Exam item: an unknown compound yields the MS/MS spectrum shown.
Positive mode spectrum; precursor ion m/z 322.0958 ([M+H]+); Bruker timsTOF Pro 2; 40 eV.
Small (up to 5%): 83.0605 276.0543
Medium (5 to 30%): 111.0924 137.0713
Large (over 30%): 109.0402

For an [M+H]+ ion, the uncharged species has mass 322.0958 - 1.0073 = 321.0885 Da.
Formula: C15H16ClN3O3, +1.6 ppm, RDBE 9 (one of 68 candidates at 10 ppm).
Major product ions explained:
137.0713 C7H9N2O+, loss of C8H8ClNO2
111.0924 C6H11N2+, loss of C9H6ClNO3
109.0402 C5H5N2O+, loss of C10H12ClNO2
83.0605 C4H7N2+, loss of C11H10ClNO3
Fragmentation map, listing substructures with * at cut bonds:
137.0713 *C(=O)c1cc(C)nn1CC
111.0924 *c1cc(C)nn1CC
109.0402 *C(=O)c1cc(C)nn1*
83.0605 *c1cc(C)nn1*
Compound: methyl 3-chloro-5-(1-ethyl-3-methyl-1H-pyrazole-5-amido)benzoate. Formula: C15H16ClN3O3. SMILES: CCn1nc(C)cc1C(=O)Nc1cc(Cl)cc(C(=O)OC)c1.
